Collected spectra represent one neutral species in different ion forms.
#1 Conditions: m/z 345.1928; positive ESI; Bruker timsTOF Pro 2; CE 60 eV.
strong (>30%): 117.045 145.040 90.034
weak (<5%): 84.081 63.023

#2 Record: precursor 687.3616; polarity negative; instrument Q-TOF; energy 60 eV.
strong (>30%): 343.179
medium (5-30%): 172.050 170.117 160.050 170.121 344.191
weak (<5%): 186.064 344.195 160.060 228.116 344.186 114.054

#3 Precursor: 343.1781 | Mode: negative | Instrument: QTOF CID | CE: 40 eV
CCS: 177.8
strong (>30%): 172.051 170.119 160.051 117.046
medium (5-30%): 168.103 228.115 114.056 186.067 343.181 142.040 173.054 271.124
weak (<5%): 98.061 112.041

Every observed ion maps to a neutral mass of 344.1855 from 345.1928 as [M+H]+; 344.1844 from 687.3616 as [2M-H]-; 344.1854 from 343.1781 as [M-H]-.
1. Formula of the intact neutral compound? C18H24N4O3
2. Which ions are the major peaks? from the [M+H]+ precursor, 145.040 C8H5N2O+; 117.045 C7H5N2+; 90.034 C6H4N+
3. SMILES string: C(C)C(CO)NC(=O)C1CCCN(C(=O)c2ccc3[nH]ncc3c2)C1
